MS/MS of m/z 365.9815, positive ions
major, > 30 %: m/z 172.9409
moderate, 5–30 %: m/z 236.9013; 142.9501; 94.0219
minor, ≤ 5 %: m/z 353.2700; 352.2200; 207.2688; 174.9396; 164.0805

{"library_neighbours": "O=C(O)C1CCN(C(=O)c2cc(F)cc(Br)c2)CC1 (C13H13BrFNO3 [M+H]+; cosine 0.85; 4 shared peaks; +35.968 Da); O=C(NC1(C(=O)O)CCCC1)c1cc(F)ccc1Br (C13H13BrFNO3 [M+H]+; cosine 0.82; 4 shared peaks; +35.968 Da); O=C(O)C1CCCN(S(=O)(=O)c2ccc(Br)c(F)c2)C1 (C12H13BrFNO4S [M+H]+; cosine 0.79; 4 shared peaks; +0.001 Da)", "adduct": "[M+H]+", "formula": "C12H13BrFNO4S", "groups": "carboxylic acid, sulfonamide, benzene ring, piperidine, aryl fluoride, aryl bromide", "smiles": "O=C(O)C1CCCN(S(=O)(=O)c2cccc(Br)c2F)C1", "name": "1-(3-bromo-2-fluorobenzenesulfonyl)piperidine-3-carboxylic acid", "instrument": "Bruker timsTOF Pro 2", "collision_energy": "60 eV", "ccs": "162.7"}
